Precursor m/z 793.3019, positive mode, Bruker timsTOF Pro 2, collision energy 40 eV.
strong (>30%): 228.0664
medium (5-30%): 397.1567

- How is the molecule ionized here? [2M+H]+
- Candidate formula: C22H21FN2O4
- Predicted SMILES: CCCOc1cc(F)ccc1NC(=O)c1ccc(C)c(NC(=O)c2ccco2)c1
